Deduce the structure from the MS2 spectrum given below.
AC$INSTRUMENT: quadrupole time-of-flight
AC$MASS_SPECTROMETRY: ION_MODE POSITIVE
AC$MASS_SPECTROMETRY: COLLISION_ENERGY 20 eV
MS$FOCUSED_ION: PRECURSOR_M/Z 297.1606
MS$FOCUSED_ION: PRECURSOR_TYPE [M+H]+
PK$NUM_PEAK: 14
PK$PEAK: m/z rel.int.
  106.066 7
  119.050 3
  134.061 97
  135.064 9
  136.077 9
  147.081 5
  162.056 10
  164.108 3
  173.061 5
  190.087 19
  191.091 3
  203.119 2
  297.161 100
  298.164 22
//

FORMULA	C18H20N2O2
SMILES	O=C(c1cc[nH]c1C1CC1)N1CCC(Oc2ccccc2)C1
